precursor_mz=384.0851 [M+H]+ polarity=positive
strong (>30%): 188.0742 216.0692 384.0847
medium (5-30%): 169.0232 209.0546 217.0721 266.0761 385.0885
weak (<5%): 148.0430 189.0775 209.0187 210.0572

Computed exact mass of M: 383.0774. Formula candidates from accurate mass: C24H14FNOS (-0.5 ppm), C16H18FN3O3S2 (+1.2 ppm), C12H14F4N5O3P (+2.0 ppm), C13H13F4N3O6 (+9.9 ppm); 158 CHNOPSFCl formulas within 10 ppm. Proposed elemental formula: C16H18FN3O3S2. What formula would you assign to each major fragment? 266.0761 C12H13FN3OS+; 216.0692 C9H14NO3S+; 209.0187 C9H6FN2OS+; 188.0742 C8H14NO2S+; 169.0232 C7H6FN2S+. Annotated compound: 2-[cyclopropyl(1,1-dioxo-1lambda6-thiolan-3-yl)amino]-N-(6-fluoro-1,3-benzothiazol-2-yl)acetamide. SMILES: O=C(CN(C1CC1)C1CCS(=O)(=O)C1)Nc1nc2ccc(F)cc2s1. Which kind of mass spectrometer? Bruker timsTOF Pro 2. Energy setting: 20 eV. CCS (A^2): 183.4.
